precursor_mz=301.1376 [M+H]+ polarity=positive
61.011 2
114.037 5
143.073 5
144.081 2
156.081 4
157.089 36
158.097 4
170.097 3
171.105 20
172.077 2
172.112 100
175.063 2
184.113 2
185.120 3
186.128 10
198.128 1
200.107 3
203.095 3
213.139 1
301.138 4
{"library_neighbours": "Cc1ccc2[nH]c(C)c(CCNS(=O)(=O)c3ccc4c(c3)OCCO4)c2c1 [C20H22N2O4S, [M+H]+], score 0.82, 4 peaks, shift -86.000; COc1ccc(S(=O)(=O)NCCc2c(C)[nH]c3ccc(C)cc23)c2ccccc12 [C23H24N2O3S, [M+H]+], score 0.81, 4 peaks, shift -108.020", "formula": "C17H20N2OS", "smiles": "CCc1ccc2nc(C)cc(C(=O)N3CCSCC3)c2c1", "name": "6-ETHYL-2-METHYL-4-(THIOMORPHOLINE-4-CARBONYL)QUINOLINE", "instrument": "Orbitrap ID-X", "collision_energy": "NCE 60%"}
